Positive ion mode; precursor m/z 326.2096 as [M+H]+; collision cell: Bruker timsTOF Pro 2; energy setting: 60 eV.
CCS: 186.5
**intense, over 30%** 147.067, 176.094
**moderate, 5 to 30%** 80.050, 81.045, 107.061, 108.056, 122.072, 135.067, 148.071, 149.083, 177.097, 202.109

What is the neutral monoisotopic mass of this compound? 325.2015. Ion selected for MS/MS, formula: C17H24N7+. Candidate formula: C17H23N7. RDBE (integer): 10. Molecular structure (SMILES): CCn1cc(C2CCN(c3nc(C)nc4c3cnn4C)CC2)cn1. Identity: 1-{1,6-dimethyl-1H-pyrazolo[3,4-d]pyrimidin-4-yl}-4-(1-ethyl-1H-pyrazol-4-yl)piperidine.
